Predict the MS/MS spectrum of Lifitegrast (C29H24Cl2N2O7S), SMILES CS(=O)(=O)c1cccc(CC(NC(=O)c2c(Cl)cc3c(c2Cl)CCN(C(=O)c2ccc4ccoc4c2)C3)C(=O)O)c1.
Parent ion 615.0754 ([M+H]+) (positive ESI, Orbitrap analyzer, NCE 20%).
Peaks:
{145.028, 100} [C9H5O2+] {227.997, 29} [C10H8Cl2NO+] {372.018, 28} {425.050, 3} {453.042, 3}
